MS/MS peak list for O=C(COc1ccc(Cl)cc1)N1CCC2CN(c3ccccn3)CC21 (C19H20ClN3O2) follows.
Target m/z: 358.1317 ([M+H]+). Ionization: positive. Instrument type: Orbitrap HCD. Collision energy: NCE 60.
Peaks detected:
145.0757|1000, 159.0914|688, 107.0601|400, 95.0726|263, 188.1181|233, 119.0601|220, 96.0804|114, 172.0994|100, 171.0916|93, 109.0883|87, 94.0648|81, 95.0600|75, 141.0099|72, 173.1073|58, 147.0914|54, 137.0833|53
